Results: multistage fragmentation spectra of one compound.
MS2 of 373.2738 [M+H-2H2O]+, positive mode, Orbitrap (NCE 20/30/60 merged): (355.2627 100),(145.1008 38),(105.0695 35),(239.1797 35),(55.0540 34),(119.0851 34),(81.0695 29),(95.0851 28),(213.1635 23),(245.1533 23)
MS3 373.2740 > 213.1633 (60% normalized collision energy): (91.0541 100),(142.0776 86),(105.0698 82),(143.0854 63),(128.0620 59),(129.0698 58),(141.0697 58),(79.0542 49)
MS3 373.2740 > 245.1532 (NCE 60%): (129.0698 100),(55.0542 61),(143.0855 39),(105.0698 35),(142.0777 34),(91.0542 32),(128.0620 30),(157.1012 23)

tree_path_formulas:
C24H37O3+ -(C8H16O3)-> C16H21+
C24H37O3+ -(C8H16O)-> C16H21O2+
1. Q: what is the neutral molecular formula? C24H40O5
2. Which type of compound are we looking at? Lipids and lipid-like molecules > Steroids and steroid derivatives > Bile acids, alcohols and derivatives
3. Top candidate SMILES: O=C(O)CCC(C)C1CCC2C3C(O)CC4CC(O)CCC4(C)C3CC(O)C12C
4. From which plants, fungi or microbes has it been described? Homo sapiens, Caenorhabditis elegans
